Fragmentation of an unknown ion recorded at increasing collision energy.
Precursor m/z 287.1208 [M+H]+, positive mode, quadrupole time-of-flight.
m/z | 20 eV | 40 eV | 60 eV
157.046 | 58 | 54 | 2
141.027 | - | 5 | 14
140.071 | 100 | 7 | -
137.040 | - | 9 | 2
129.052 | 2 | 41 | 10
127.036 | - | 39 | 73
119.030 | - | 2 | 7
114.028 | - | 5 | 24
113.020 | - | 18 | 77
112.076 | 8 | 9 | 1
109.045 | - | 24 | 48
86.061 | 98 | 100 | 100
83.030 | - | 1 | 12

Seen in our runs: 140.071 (C7H10NO2+) tops the low-energy scan, 86.061 (C4H8NO+) tops the high-energy scan.
FRAGMENTS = 157.046 C8H7F2O+; 140.071 C7H10NO2+; 129.052 C7H7F2+; 127.036 C7H5F2+; 114.028 C6H4F2+; 113.020 C6H3F2+; 109.045 C7H6F+; 86.061 C4H8NO+
FORMULA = C13H16F2N2O3
NAME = 4-[2-(3,4-difluorophenoxy)propanamido]butanamide
SMILES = c1(OC(C)C(=O)NCCCC(N)=O)ccc(F)c(F)c1
